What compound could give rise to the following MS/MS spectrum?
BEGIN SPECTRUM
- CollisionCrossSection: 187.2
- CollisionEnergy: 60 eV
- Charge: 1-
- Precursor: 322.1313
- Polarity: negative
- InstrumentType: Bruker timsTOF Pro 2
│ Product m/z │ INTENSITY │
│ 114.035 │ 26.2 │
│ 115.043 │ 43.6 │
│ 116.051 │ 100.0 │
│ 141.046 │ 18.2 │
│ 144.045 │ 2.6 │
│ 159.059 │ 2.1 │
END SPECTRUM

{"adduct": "[M-H]-", "formula": "C17H17N5O2", "smiles": "Cn1cc(N2CCC(NC(=O)c3ccc4cc[nH]c4c3)C2=O)cn1"}
